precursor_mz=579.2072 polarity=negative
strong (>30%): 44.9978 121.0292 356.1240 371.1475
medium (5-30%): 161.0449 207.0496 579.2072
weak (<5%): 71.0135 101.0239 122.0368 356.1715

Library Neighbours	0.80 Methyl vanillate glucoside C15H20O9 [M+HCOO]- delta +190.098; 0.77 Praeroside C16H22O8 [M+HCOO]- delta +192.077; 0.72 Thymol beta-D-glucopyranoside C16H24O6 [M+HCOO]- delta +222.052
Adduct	[M+HCOO]-
Formula	C27H34O11
Class	Lignans, neolignans and related compounds > Lignan glycosides
Np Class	Shikimates and Phenylpropanoids; Lignans; Furofuranoid lignans
Groups	alcohol; methoxy; glycoside; benzene ring
Smiles	COc1ccc(C2OCC3C(c4ccc(OC5OC(CO)C(O)C(O)C5O)c(OC)c4)OCC23)cc1OC
Name	Phillyrin
Main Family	Oleaceae
Instrument	Orbitrap ID-X
Collision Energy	stepped or merged NCE 15/20/60
